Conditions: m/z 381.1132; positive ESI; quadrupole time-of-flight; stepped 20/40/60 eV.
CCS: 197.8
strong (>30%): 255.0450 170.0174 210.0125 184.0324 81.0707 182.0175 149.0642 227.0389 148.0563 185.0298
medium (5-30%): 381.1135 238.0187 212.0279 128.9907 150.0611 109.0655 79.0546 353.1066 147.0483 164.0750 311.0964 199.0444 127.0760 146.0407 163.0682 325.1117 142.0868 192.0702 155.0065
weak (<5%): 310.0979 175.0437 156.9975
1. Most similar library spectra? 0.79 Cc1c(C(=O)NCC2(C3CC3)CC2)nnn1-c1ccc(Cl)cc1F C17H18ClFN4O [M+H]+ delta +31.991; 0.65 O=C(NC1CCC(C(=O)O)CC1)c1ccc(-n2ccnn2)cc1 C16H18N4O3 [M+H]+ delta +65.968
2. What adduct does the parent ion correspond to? [M+H]+
3. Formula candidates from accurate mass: C22H17FO5 (-0.2 ppm), C17H18ClFN4O3 (+2.0 ppm), C9H23Cl2FN8OS (-4.6 ppm), C11H16F3N8O2P (-7.0 ppm); 164 CHNOPSFCl formulas within 10 ppm
4. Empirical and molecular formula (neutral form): C17H18ClFN4O3
5. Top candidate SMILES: Cc1c(C(=O)NC2CCC(C(=O)O)CC2)nnn1-c1ccc(F)c(Cl)c1
